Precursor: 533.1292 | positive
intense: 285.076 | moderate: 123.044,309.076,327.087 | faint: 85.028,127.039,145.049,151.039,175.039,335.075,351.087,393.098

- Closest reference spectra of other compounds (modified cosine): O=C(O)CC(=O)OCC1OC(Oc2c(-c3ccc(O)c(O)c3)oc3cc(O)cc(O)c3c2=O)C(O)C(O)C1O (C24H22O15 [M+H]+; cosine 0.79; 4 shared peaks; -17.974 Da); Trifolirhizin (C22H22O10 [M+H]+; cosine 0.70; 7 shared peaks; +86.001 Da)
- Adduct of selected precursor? [M+H]+
- Which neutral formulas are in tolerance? C25H24O13 (+0.4 ppm), C16H32ClF2N2O9PS (-0.7 ppm), C27H19ClF2N6O2 (-1.3 ppm), C23H28F3N2O3PS2 (-2.2 ppm), C19H34Cl2F3O5PS (+4.8 ppm); 324 CHNOPSFCl formulas within 5 ppm
- Proposed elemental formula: C25H24O13
- Interpreted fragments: 327.087 C18H15O6+; 285.076 C16H13O5+; 123.044 C7H7O2+
- Single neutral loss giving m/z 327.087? C7H10O7
- Deduced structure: c1c(OC2OC(COC(=O)CC(=O)O)C(O)C(O)C2O)ccc2c1OCC1c3cc4c(cc3OC21)OCO4
- Occurrence, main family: Fabaceae
- MS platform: Orbitrap ID-X
- Which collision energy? NCE 15%
